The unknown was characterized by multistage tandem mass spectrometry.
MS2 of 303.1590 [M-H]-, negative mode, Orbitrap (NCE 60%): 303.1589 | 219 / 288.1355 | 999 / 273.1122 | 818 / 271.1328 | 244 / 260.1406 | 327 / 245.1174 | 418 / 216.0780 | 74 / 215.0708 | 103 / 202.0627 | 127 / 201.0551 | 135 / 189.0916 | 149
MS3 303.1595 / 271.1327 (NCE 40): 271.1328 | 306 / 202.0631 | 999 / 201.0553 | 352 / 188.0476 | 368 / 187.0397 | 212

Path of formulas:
C18H23O4-, minus CH4O gives C17H19O3-
formula	C18H24O4
class	Diterpenoids
np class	Terpenoids > Diterpenoids > Podocarpane diterpenoids
smiles	COc1cc2c(cc1O)C1(C)CCC(O)C(C)(C)C1CC2=O
name	2,6-dihydroxy-7-methoxy-1,1,4a-trimethyl-3,4,10,10a-tetrahydro-2H-phenanthren-9-one
reported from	Azadirachta indica
